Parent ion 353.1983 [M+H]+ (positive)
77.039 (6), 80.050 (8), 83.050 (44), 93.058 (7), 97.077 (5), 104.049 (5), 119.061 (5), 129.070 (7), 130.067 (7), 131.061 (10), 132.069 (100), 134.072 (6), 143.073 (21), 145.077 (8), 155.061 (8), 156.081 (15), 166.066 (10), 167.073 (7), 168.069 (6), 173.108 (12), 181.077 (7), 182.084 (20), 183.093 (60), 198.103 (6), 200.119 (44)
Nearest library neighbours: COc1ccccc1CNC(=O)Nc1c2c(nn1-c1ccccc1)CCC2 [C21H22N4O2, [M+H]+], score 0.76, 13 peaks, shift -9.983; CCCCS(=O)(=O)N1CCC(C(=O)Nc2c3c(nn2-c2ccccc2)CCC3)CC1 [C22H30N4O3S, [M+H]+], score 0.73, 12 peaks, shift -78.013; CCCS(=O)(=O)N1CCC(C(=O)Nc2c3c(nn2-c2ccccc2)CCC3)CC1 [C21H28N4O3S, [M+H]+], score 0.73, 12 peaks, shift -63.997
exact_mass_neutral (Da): 352.1899
Q: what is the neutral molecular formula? C20H24N4O2
What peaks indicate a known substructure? 77.039 = phenyl
Give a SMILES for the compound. c1(NC(=O)CCNC(=O)C2CC2C)c2c(nn1-c1ccccc1)CCC2
Which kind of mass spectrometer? Bruker timsTOF Pro 2
Energy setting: 60 eV
CCS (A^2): 185.1
